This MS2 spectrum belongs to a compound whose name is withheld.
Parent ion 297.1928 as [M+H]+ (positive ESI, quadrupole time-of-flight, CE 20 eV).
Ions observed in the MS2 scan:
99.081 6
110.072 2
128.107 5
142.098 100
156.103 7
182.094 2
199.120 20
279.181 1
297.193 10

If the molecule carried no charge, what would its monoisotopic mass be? 296.1848
Precursor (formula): C14H25N4O3+
Determine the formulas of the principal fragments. 199.120 C8H15N4O2+; 156.103 C8H14NO2+; 142.098 C6H12N3O+
What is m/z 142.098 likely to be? C6H12N3O+
Loss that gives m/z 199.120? C6H10O
What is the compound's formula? C14H24N4O3
Unsaturation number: 5
Substructures: amide, methoxy, pyrazole
Resolved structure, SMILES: c1cn(CCOC)nc1NC(=O)CNC(=O)CC(C)(C)C
